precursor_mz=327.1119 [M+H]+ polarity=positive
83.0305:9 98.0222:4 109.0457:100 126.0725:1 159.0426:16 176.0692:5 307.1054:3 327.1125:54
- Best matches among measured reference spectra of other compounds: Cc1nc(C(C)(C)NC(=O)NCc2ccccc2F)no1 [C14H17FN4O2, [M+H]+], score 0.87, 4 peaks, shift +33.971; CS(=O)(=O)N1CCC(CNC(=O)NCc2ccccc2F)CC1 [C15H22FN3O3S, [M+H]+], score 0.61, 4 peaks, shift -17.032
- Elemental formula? C16H14F4N2O
- Elemental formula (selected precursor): C16H15F4N2O+
- Which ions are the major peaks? 307.1054 C16H14F3N2O+, 98.0222 C2H3F3N+
- Unsaturation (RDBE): 9
- Predicted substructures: urea, benzene ring, trifluoromethyl, aryl fluoride
- Give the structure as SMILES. C(NC(=O)NC(c1ccccc1)C(F)(F)F)c1ccccc1F
- Instrument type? Bruker timsTOF Pro 2
- CE: stepped 20/40/60 eV
- CCS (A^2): 165.0
